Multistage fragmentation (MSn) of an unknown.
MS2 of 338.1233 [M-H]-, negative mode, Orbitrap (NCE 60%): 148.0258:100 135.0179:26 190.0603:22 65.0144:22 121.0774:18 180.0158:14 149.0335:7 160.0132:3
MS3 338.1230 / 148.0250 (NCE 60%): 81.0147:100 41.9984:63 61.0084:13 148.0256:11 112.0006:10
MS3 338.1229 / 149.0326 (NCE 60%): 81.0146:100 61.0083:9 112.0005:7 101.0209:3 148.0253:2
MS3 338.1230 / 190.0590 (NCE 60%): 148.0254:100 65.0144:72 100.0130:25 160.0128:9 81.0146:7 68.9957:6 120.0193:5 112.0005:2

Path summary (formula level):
C15H15F3N5O-, minus C10H12N3O gives C5H3F3N2-
C15H15F3N5O-, minus C10H11N3O gives C5H4F3N2-
C15H15F3N5O-, minus C8H8N2O gives C7H7F3N3-
Formula: C15H16F3N5O
Smiles: Cc1cc(NC(=O)N2CCn3nc(C(F)(F)F)cc3C2)cc(C)n1
